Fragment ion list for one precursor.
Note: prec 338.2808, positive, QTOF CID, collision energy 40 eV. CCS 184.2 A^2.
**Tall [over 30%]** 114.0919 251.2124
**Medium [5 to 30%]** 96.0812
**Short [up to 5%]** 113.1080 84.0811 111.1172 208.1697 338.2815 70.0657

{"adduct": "[M+H]+", "precursor_ion": "C19H36N3O2+", "formula": "C19H35N3O2", "rdbe": "4", "groups": "amide, tertiary amine, morpholine, pyrrolidine", "smiles": "CC(CC1CCCC1)C(=O)NC1CCN(CCN2CCOCC2)C1"}
